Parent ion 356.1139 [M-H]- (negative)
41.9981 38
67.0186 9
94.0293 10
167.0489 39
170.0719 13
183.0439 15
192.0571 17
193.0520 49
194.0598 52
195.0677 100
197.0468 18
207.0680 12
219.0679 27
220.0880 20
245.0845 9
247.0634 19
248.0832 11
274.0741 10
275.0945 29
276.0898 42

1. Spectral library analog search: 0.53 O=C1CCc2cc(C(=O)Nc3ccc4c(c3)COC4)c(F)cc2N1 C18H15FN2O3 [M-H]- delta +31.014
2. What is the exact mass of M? 357.1226
3. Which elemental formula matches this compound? C20H15N5O2
4. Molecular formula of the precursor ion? C20H14N5O2-
5. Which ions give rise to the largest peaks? 197.0468 C10H5N4O-; 195.0677 C11H7N4-; 194.0598 C11H6N4-; 193.0520 C11H5N4-; 183.0439 C10H5N3O-; 170.0719 C10H8N3-; 167.0489 C10H5N3-; 41.9981 CNO-
6. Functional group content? amide, pyridine, furan, pyrazole, alkyne
7. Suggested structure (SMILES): C#CCNC(=O)c1cc(-c2cccnc2)nc2c1cnn2Cc1ccco1
8. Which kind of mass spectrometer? Orbitrap ID-X
9. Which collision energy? NCE 45
